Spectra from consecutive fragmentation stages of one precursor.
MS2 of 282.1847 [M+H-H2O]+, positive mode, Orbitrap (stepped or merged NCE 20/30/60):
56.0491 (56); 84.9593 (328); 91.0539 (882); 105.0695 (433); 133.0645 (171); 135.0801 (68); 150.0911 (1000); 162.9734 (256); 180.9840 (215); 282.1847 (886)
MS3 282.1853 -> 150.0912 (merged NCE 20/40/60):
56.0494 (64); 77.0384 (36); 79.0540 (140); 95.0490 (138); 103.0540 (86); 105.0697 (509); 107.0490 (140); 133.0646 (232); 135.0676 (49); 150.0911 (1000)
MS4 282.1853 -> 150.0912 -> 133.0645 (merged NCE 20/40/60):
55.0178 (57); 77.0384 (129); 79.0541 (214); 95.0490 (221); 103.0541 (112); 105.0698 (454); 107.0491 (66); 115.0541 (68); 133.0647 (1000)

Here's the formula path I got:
C19H24NO+ -(C10H12)-> C9H12NO+ -(H3N)-> C9H9O+
FORMULA: C19H25NO2
CLASS: Phenylpropanes
NAME: Lopac-N-153
SMILES: CC(CCc1ccccc1)NC(C)C(O)c1ccc(O)cc1
